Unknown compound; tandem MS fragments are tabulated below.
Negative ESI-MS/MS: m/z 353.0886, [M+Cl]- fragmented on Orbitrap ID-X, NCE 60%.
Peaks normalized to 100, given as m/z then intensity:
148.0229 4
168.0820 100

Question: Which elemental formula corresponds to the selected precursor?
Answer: C20H18ClN2S-
Question: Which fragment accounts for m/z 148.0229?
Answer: C8H6NS-
Question: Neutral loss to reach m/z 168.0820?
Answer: C8H8ClNS
Question: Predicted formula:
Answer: C20H18N2S
Question: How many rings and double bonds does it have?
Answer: 13
Question: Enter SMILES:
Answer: c1(-c2ccc(NC(=S)NCc3ccccc3)cc2)ccccc1
